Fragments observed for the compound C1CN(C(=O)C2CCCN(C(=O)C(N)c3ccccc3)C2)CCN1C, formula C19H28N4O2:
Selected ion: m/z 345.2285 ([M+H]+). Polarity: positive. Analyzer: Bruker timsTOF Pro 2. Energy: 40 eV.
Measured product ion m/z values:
79.054 90 C6H7+
84.081 193 C5H10N+
91.054 70 C7H7+
98.084 45 C5H10N2+
99.091 57 C5H11N2+
101.108 498 C5H13N2+
106.065 655 C7H8N+
110.060 77 C6H8NO+
112.076 171 C6H10NO+
113.108 123 C6H13N2+
127.087 88 C6H11N2O+
174.128 155 C12H16N+
181.133 41 C10H17N2O+
183.149 37 C10H19N2O+
200.107 237 C13H14NO+
202.123 209 C13H16NO+
210.160 79 C11H20N3O+
212.176 726 C11H22N3O+
300.207 999 C18H26N3O+
328.202 40 C19H26N3O2+
Ion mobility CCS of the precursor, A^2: 178.4
